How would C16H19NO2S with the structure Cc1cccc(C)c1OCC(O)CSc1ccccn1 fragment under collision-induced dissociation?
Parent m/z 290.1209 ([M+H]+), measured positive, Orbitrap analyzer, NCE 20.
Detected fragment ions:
Large, >30% | 290.1212 [C16H20NO2S+],272.1106 [C16H18NOS+],168.0479 [C8H10NOS+],161.0961 [C11H13O+],150.0372 [C8H8NS+]
Medium, 5-30% | 151.0451 [C8H9NS+],136.0216 [C7H6NS+],133.1012 [C10H13+],112.0215 [C5H6NS+]
Small, <5% | 146.0726 [C10H10O+],122.0601,119.0855 [C9H11+]
